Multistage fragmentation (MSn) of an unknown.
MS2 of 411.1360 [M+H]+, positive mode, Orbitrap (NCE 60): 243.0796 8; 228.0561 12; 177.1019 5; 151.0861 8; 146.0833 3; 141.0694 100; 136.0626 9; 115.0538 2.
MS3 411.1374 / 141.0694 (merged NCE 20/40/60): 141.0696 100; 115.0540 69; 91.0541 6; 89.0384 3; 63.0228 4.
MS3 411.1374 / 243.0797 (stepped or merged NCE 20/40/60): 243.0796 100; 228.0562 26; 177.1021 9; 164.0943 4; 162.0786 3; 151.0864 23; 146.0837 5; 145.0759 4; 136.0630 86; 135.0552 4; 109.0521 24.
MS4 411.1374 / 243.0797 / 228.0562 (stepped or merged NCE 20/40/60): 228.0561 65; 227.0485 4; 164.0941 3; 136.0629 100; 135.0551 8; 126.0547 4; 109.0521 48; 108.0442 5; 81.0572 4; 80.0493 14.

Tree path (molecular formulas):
C22H23N2O4S+, minus C12H8O gives C10H15N2O3S+, minus CH3 gives C9H12N2O3S+
Formula: C22H22N2O4S
Smiles: COc1ccc(N2CCCS2(=O)=O)cc1NC(=O)Cc1cccc2ccccc12
